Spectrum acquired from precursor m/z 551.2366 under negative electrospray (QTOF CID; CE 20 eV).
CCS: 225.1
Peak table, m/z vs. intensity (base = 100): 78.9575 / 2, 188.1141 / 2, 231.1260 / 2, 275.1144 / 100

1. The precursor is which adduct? [2M-H]-
2. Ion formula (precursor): C26H31N8O6-
3. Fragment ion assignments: 275.1144 C13H15N4O3-
4. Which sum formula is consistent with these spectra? C13H16N4O3
5. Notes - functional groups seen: carboxylic acid; amide; imidazole
6. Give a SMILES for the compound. CCCCC(NC(=O)c1cnc2cccnn12)C(=O)O
7. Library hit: 2-({imidazo[1,2-b]pyridazin-3-yl}formamido)hexanoic acid
